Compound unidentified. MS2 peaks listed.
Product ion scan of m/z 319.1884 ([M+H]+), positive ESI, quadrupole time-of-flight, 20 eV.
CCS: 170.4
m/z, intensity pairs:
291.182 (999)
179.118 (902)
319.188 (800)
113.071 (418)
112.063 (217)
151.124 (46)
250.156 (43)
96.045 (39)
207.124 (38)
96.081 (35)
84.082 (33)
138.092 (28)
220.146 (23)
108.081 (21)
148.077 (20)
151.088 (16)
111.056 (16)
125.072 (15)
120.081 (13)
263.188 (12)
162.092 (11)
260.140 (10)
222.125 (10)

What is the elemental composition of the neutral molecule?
C15H22N6O2
Which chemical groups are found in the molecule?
amide; pyrazole
Assigned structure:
CCn1cc(OC2CCCC2NC(=O)Cc2cnnn2C)cn1
